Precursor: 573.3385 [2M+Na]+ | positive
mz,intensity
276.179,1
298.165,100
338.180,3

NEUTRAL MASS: 275.1746
FORMULA: C14H21N5O
FRAGMENTS: 298.165 C14H21N5NaO+
INSTRUMENT: Bruker timsTOF Pro 2
COLLISION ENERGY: 40 eV
CCS: 251.3
